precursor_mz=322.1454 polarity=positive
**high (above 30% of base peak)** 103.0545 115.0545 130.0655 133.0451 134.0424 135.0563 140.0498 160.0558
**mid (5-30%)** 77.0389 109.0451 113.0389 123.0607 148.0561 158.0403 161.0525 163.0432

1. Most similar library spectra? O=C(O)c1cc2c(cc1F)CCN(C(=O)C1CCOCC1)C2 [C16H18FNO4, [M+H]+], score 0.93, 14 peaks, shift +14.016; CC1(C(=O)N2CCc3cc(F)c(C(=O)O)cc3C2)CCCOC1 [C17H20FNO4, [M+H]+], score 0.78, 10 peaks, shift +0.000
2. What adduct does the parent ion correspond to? [M+H]+
3. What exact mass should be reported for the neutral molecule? 321.1376
4. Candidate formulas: C17H20FNO4 (+1.5 ppm), C13H19N7OS (+2.9 ppm), C15H20ClN5O (+7.7 ppm), C12H18F3N5O2 (-9.8 ppm); 37 CHNOPSFCl formulas within 10 ppm
5. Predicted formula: C17H20FNO4
6. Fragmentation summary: 160.0558 C10H7FN+, 134.0424 C8H5FN+, 133.0451 C9H6F+, 130.0655 C9H8N+, 115.0545 C9H7+
7. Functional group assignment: carboxylic acid, amide, methoxy, benzene ring, aryl fluoride
8. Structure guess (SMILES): COC1(CC(=O)N2CCc3cc(F)c(C(=O)O)cc3C2)CCC1
9. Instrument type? Bruker timsTOF Pro 2
10. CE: 60 eV
11. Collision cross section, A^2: 177.8
